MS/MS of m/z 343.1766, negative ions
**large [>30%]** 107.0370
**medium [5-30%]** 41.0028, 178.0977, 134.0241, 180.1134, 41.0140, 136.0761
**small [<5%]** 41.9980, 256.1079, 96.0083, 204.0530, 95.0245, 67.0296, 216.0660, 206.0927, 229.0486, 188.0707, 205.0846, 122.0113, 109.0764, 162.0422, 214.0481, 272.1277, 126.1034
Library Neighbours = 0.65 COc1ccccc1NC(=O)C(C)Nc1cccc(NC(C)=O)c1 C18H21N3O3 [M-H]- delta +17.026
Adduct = [M-H]-
Formula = C18H24N4O3
Smiles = CCOc1ccc(NC(=O)C2CC(=O)NC(N3CCCCC3)=N2)cc1
Name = N-(4-ethoxyphenyl)-6-oxo-2-(1-piperidinyl)-3,4,5,6-tetrahydro-4-pyrimidinecarboxamide
Instrument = Orbitrap ID-X
Collision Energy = 60% (normalized)
